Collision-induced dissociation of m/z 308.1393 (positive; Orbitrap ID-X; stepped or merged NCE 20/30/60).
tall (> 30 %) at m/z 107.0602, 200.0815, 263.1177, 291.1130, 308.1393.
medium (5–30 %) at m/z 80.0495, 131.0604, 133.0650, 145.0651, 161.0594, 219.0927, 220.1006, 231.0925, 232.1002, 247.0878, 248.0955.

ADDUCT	[M+H]+
NEUTRAL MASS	307.1321
FORMULA	C18H17N3O2
FRAGMENTS	291.1130 C18H15N2O2+, 263.1177 C17H15N2O+, 200.0815 C11H10N3O+
NEUTRAL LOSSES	H3N (ammonia) to 291.1130, CH3NO (formamide (or NH3 + CO)) to 263.1177
CLASS	Benzodiazepines
SMILES	COc1ccc(C2Nc3ccccc3NC3=C2C(=O)NC3)cc1
